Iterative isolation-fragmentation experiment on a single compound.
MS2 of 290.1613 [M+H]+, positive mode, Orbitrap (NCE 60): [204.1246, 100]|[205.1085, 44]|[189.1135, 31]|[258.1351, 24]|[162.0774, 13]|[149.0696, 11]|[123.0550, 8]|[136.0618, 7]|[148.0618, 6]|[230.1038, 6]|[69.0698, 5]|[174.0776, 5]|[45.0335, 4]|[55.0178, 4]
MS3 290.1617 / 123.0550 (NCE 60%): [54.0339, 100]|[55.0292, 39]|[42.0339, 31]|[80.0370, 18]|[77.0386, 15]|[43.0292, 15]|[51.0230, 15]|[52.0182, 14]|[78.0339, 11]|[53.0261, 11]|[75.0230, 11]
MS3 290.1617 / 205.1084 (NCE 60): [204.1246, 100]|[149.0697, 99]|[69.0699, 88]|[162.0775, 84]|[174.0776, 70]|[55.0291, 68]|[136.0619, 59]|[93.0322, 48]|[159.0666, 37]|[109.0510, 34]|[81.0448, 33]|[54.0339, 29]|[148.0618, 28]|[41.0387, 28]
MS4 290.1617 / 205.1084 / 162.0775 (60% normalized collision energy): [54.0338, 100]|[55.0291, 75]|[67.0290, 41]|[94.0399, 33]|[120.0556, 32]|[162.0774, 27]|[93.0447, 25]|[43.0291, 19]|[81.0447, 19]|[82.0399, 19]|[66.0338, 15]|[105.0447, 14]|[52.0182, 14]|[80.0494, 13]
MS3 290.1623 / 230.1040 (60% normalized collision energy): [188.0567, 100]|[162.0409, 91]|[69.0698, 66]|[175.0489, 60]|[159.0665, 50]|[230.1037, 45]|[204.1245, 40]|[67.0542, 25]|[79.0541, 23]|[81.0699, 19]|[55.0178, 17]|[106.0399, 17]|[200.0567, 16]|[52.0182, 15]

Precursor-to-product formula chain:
C14H20N5O2+, minus C4H7NO gives C10H13N4O+, minus CH3N2 gives C9H10N2O+
C14H20N5O2+, minus C3H8O gives C11H12N5O+
1. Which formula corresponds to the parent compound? C14H19N5O2
2. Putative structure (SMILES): COCCc1nc(-c2cnc(C3CCCC3)nc2N)no1
